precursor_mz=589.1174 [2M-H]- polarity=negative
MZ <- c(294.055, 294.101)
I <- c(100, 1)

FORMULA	C12H13N3O4S
PRECURSOR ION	C24H25N6O8S2-
FRAGMENTS	294.055 C12H12N3O4S-
INSTRUMENT	Bruker timsTOF Pro 2
COLLISION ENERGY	20 eV
CCS	217.3
